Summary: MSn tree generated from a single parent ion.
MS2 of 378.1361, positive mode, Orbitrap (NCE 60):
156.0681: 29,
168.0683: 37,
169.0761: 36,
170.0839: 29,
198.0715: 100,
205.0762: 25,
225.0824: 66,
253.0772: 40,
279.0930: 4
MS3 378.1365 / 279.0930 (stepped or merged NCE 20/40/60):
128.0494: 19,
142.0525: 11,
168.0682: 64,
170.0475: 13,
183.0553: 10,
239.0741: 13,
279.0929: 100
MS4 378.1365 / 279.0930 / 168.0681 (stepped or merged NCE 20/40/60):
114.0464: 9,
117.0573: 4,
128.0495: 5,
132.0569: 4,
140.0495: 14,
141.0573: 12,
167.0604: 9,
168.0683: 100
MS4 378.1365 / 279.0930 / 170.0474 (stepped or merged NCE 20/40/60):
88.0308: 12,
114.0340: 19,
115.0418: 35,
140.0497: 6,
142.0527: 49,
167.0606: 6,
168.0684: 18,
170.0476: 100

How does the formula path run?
C20H17FN5O2+, minus C3H5N3O gives C17H12FN2O+, minus C6H4FO gives C11H8N2+
C20H17FN5O2+, minus C3H5N3O gives C17H12FN2O+, minus C7H6F gives C10H6N2O+
Question: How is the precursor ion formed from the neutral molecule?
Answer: [M+H]+
Question: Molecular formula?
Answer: C20H16FN5O2
Question: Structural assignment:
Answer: O=C(CCn1ccnn1)Nc1ccc(Oc2ccc(F)cc2)c2ccncc12
